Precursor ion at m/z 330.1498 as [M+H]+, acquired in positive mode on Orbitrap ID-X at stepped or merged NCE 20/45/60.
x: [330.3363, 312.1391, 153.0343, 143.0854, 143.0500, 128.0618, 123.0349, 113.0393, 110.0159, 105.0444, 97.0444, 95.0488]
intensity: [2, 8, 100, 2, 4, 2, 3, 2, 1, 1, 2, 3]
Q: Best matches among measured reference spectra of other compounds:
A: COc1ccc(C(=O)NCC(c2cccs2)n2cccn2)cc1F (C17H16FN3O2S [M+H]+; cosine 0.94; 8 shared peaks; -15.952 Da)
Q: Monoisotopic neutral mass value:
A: 329.1427
Q: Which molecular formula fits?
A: C19H20FNO3
Q: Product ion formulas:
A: 312.1391 C19H19FNO2+; 153.0343 C8H6FO2+
Q: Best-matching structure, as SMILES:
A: COc1ccc(C(=O)NCC(O)(c2ccccc2)C2CC2)cc1F
